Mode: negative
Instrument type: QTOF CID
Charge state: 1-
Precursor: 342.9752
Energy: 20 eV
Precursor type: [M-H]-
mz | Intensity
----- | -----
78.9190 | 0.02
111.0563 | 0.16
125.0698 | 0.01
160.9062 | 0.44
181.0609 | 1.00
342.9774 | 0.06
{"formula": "C12H13BrN2O3S", "smiles": "CC(C)N1C(=O)CC(NC(=O)c2sccc2Br)C1=O"}
